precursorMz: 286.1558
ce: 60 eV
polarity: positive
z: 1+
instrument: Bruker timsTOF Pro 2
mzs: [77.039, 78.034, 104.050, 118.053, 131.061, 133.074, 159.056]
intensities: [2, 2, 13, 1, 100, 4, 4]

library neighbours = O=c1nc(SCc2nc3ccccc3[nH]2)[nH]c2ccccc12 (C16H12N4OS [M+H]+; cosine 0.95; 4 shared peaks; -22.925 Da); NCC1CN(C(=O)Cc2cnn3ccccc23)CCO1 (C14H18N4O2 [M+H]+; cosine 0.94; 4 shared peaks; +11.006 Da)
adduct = [M+H]+
candidate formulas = C16H19N3O2 (+2.8 ppm), C13H23ClF3N (+4.9 ppm), C12H25ClFNO3 (-7.6 ppm); 21 CHNOPSFCl formulas within 10 ppm
formula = C16H19N3O2
smiles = O=C(Cc1c[nH]c2ncccc12)N1CCOC2CCCC21
